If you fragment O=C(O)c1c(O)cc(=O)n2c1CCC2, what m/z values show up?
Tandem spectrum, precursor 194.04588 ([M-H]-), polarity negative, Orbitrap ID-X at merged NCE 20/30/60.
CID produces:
(41.00285 20) (104.05003 16)(C7H6N-) (106.06571 38)(C7H8N-) (108.04497 14)(C6H6NO-) (150.05538 100)(C8H8NO2-) (194.04515 63)(C9H8NO4-)
